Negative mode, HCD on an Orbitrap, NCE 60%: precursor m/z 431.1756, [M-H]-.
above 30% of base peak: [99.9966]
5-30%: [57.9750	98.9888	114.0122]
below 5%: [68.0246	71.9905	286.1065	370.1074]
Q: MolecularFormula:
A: C21H28N4O4S
Q: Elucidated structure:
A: c12ncnn1c(O)c(C(c1ccc(OC)c(OC)c1OC)N(C)C1CCCCC1)s2
Q: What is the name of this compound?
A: 5-[[cyclohexyl(methyl)amino](2,3,4-trimethoxyphenyl)methyl][1,3]thiazolo[3,2-b][1,2,4]triazol-6-ol
